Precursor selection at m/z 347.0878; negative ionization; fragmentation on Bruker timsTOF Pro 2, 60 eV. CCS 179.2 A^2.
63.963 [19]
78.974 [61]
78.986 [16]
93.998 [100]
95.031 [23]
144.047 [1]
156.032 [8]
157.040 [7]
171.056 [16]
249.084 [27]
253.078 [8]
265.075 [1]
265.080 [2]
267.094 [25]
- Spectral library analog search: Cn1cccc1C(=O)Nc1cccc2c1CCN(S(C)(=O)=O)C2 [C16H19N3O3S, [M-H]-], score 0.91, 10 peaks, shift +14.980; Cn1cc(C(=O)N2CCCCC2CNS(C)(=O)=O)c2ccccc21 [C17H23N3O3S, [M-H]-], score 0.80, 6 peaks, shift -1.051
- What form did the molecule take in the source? [M-H]-
- Formula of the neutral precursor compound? C17H17FN2O3S
- Major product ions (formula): 267.094 C16H12FN2O-; 249.084 C16H10FN2-; 171.056 C10H7N2O-; 95.031 C6H4F-; 93.998 CH4NO2S-; 78.986 CH3O2S-; 78.974 HNO2S-; 63.963 O2S-
- What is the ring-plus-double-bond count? 10
- Suggested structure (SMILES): CS(=O)(=O)N1CCc2c(cccc2NC(=O)c2ccc(F)cc2)C1
